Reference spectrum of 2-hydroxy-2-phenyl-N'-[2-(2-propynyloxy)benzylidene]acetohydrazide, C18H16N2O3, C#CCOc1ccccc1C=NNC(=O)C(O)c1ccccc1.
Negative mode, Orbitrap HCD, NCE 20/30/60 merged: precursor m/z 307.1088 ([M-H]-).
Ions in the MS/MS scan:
41.9980 / 100 CNO-; 118.0292 / 49 C7H4NO-; 131.0607 / 41 C8H7N2-; 307.1077 / 29 C18H15N2O3-; 173.0710 / 26 C10H9N2O-; 265.0970 / 25 C16H13N2O2-; 161.0347 / 16 C8H5N2O2-; 116.0499 / 11 C8H6N-
